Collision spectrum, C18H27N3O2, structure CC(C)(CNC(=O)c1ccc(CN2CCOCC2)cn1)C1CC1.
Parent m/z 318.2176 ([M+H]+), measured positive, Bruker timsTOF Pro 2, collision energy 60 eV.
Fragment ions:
>30%: [92.050 [C6H6N+]]
5-30%: [65.039 [C5H5+], 77.039 [C6H5+], 91.042 [C6H5N+], 100.076 [C5H10NO+], 104.050 [C7H6N+], 120.045 [C7H6NO+], 131.061 [C8H7N2+]]
<5%: [106.066 [C7H8N+], 119.037 [C7H5NO+]]
Collision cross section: 194.2
